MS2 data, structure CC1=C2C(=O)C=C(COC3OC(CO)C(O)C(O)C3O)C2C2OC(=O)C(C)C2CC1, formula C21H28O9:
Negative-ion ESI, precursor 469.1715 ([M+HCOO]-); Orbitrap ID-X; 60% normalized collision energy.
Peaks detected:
44.998 | 1000; 55.019 | 21; 57.034 | 39; 59.013 | 564
71.013 | 184; 73.029 | 47; 85.029 | 61; 89.024 | 63
101.024 | 49; 113.024 | 32; 184.089 | 22; 187.076 | 78
189.128 | 53; 199.112 | 185; 217.123 | 76
